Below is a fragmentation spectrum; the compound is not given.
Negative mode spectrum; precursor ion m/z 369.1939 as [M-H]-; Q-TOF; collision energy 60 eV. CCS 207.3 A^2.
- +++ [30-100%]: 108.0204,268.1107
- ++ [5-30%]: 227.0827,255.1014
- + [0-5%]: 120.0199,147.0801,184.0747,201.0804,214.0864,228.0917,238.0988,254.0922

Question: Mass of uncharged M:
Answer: 370.2005
Question: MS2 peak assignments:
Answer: 268.1107 C15H14N3O2-; 227.0827 C13H11N2O2-; 147.0801 C10H11O-; 120.0199 C5H2N3O-; 108.0204 C4H2N3O-
Question: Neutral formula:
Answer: C20H26N4O3
Question: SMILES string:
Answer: O=C(Nc1cnn(CCN2CCOCC2)c1)c1cccc(C2CCOC2)c1
